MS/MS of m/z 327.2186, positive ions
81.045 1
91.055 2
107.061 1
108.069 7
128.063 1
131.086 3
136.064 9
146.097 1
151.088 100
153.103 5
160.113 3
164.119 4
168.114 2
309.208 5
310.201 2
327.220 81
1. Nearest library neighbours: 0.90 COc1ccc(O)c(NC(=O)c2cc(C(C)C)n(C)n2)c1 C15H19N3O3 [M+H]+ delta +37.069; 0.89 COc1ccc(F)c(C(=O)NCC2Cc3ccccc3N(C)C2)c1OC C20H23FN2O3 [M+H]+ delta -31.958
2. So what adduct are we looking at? [M+H]+
3. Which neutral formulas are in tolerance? C19H26N4O (+2.0 ppm), C17H31N2O2P (-3.0 ppm), C9H27FN10S (-3.6 ppm), C18H30O5 (+6.1 ppm), C15H32ClFN2O2 (-7.1 ppm); 20 CHNOPSFCl formulas within 10 ppm
4. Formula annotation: C19H26N4O
5. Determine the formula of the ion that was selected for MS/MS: C19H27N4O+
6. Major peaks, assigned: 151.088 C8H11N2O+; 136.064 C7H8N2O+; 108.069 C6H8N2+
7. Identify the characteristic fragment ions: 91.055 = benzyl/tropylium
8. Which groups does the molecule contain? amide, primary amine, benzene ring, pyrrolidine, pyrazole
9. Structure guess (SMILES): c1ccc(C2CN(C(=O)c3cc(C(C)C)n(C)n3)CC2CN)cc1
10. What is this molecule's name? 1-[(3R,4R)-1-[1-methyl-5-(propan-2-yl)-1H-pyrazole-3-carbonyl]-4-phenylpyrrolidin-3-yl]methanamine
11. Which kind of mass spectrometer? Bruker timsTOF Pro 2
12. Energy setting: stepped 20/40/60 eV
13. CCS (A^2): 185.3
